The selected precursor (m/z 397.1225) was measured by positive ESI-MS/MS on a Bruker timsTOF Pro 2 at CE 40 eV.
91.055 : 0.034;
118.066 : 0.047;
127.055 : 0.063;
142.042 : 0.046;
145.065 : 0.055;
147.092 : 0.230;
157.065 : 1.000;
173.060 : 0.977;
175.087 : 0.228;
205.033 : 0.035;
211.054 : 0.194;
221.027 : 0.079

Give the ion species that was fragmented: [M+H]+
Candidate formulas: C21H20N2O4S (+2.1 ppm), C16H26FO6PS (-4.9 ppm), C23H21ClO4 (+6.0 ppm), C14H21FN2O10 (-7.1 ppm); 184 CHNOPSFCl formulas within 10 ppm
Which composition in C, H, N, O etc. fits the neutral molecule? C21H20N2O4S
Key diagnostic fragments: 91.055 = benzyl/tropylium
Detected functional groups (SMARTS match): lactam; methoxy; sulfonamide; benzene ring; piperazine
What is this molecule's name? 4-[(4-methoxynaphthalen-1-yl)sulfonyl]-3-phenylpiperazin-2-one
Resolved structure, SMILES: c1cc(OC)c2ccccc2c1S(=O)(=O)N1CCNC(=O)C1c1ccccc1
